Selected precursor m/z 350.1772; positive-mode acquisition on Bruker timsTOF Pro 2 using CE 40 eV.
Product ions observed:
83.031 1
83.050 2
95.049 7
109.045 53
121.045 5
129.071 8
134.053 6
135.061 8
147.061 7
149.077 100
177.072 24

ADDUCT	[M+H]+
NEUTRAL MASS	349.1689
FORMULA	C19H24FNO4
DIAGNOSTIC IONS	109.045 = fluorobenzyl
SMILES	O=C(O)C(CNC(=O)C1(Cc2ccccc2F)CC1)C1CCOCC1
